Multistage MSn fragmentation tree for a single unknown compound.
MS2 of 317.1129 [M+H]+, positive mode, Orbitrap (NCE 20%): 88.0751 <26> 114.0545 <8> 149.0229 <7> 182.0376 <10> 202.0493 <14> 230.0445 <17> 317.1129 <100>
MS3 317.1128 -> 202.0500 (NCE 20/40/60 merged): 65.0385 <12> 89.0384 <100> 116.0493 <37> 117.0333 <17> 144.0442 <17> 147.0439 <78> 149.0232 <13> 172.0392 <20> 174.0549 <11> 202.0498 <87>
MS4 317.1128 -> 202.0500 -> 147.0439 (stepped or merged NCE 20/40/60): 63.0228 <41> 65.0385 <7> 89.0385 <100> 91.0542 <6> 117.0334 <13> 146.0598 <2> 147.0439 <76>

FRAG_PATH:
C16H17N2O5+ -(C5H9NO2)-> C11H8NO3+ -(C2HNO)-> C9H7O2+
Based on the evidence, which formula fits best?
C16H16N2O5
Please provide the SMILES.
O=C(Cc1cc(-c2ccc3c(c2)OCO3)on1)N1CCOCC1
